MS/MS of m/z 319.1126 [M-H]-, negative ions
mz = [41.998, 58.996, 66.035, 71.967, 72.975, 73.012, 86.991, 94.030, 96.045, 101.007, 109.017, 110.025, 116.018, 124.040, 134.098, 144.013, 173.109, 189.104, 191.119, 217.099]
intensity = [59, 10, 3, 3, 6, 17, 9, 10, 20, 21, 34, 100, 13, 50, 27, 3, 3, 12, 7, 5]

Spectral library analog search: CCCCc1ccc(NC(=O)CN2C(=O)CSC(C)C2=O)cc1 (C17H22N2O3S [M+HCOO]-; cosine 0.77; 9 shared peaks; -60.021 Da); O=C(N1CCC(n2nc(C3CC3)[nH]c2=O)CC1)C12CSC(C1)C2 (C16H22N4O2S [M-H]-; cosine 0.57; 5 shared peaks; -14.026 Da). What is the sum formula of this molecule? C16H20N2O3S. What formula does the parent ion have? C16H19N2O3S-. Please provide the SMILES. Cc1cc(C)c(NC(=O)CN2C(=O)CSC(C)C2=O)c(C)c1. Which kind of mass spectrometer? Orbitrap ID-X. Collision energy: 60% (normalized).
